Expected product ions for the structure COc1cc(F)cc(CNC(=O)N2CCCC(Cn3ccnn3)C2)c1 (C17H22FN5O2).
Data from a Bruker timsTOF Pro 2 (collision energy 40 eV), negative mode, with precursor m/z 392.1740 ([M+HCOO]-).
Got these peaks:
Medium: m/z 108.083 110.016 152.049 152.054 257.082 346.170 346.176
Tall: m/z 68.026 125.042 137.107 165.020 165.024 180.043 180.047
Collision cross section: 187.7
